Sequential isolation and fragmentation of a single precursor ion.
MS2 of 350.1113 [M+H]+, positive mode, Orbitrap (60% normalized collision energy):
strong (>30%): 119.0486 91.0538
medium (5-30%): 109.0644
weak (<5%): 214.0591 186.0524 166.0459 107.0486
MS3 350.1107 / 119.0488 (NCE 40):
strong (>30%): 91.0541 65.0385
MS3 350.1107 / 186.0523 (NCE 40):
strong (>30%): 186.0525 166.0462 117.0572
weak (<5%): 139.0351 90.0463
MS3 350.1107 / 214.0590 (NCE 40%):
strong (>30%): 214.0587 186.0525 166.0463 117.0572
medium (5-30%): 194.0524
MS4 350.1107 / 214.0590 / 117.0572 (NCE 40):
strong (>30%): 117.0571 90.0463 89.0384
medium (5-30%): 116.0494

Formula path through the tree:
C17H15F3N3O2+, minus C9H8F3N3O gives C8H7O+
C17H15F3N3O2+, minus C8H8N2O2 gives C9H7F3N+
C17H15F3N3O2+, minus C8H8O2 gives C9H7F3N3+, minus CF3N2 gives C8H7N+
- Predicted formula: C17H14F3N3O2
- Putative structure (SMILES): Cc1cccc(C(=O)N2N=C(c3ccncc3)CC2(O)C(F)(F)F)c1
